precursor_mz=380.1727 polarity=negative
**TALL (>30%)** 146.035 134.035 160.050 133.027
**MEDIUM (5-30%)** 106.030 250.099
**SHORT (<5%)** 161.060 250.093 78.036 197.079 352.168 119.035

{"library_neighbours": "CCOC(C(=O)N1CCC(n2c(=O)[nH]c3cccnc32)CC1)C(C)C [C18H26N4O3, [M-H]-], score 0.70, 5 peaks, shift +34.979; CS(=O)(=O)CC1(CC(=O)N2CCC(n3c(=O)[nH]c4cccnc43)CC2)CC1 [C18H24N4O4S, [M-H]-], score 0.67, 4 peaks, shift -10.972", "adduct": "[M-H]-", "formula": "C20H23N5O3", "rdbe": "12", "smiles": "c1cccc(C(OC2CCOCC2)C(C)NC(=O)c2cccn3nnnc23)c1", "name": "N-[1-(oxan-4-yloxy)-1-phenylpropan-2-yl]-[1,2,3,4]tetrazolo[1,5-a]pyridine-8-carboxamide", "instrument": "Bruker timsTOF Pro 2", "collision_energy": "40 eV", "ccs": "196.1"}
